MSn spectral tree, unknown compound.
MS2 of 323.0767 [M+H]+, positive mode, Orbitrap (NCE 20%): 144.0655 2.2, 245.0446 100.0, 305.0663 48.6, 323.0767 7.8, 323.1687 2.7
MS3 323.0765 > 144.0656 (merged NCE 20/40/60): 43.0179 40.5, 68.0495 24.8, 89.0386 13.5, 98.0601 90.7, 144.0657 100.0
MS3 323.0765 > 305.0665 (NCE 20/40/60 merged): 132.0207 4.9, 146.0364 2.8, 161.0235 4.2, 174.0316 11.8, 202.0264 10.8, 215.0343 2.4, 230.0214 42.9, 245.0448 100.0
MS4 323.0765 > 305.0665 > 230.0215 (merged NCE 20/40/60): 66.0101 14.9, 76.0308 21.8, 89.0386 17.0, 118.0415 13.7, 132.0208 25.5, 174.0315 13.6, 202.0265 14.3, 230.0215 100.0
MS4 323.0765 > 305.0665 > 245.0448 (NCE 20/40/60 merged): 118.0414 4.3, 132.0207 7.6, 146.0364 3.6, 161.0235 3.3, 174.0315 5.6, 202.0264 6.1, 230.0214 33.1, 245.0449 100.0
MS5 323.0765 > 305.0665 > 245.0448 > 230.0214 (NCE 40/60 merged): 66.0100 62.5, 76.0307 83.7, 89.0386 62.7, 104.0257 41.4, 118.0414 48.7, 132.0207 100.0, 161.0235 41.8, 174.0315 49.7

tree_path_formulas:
C15H15O8+ -(H2O)-> C15H13O7+ -(C3H7O2)-> C12H6O5+
C15H15O8+ -(H2O)-> C15H13O7+ -(C2H4O2)-> C13H9O5+ -(CH3)-> C12H6O5+
What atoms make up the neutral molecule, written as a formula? C15H14O8
SMILES: COC(=O)c1c(O)c(O)cc2oc3c(c(=O)c12)COC(C)(O)C3
